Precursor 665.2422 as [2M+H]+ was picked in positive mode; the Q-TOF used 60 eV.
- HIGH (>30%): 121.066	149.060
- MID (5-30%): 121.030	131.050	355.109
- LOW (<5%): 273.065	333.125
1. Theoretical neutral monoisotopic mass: 332.1172
2. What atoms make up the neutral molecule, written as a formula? C17H17FN2O4
3. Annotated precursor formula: C34H35F2N4O8+
4. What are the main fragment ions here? 333.125 C17H18FN2O4+
5. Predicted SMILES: CCOc1ccccc1C(=O)Nc1ccc(F)c(NC(=O)OC)c1
